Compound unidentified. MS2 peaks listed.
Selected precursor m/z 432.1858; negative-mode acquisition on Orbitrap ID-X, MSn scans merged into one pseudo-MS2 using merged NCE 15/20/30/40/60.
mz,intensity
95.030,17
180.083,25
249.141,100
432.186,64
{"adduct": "[M+Cl]-", "formula": "C23H28FN3O2", "name": "N3-[(4-FLUOROPHENYL)METHYL]-3-METHYL-N1-(2-PHENYLETHYL)PIPERIDINE-1,3-DICARBOXAMIDE", "smiles": "CC1(C(=O)NCc2ccc(F)cc2)CCCN(C(=O)NCCc2ccccc2)C1"}
